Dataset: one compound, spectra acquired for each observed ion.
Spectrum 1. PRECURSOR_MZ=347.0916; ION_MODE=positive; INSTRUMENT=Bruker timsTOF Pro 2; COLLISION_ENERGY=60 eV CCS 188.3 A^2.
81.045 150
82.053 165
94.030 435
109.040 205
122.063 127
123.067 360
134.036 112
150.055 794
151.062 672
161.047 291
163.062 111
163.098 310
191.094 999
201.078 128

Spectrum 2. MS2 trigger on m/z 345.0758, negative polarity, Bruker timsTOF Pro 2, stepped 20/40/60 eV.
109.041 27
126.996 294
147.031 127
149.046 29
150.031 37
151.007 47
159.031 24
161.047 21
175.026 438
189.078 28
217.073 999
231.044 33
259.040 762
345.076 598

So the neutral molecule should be 346.0843 from 347.0916 as [M+H]+, 346.0831 from 345.0758 as [M-H]-.
- Formula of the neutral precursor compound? C16H15ClN4O3
- Product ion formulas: from the [M-H]- precursor, 259.040 C12H8ClN4O-; 217.073 C10H9N4O2-; 175.026 C7H3N4O2-; 147.031 C6H3N4O-; 126.996 C6H4ClO-
- Resolved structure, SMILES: CC(C)(Oc1ccc(Cl)cc1)C(=O)Nc1nnc(-c2ccoc2)[nH]1
- What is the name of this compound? 2-(4-chlorophenoxy)-N-[5-(furan-3-yl)-4H-1,2,4-triazol-3-yl]-2-methylpropanamide
